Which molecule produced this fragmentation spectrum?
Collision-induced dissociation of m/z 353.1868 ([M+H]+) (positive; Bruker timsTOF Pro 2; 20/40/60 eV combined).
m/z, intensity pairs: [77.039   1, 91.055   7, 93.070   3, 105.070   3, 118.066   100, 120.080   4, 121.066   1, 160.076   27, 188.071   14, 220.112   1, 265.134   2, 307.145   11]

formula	C21H24N2O3
smiles	CCOCc1ccccc1CNC(=O)C1Cc2ccccc2N1C(C)=O
name	(2S)-1-acetyl-N-{[2-(ethoxymethyl)phenyl]methyl}-2,3-dihydro-1H-indole-2-carboxamide
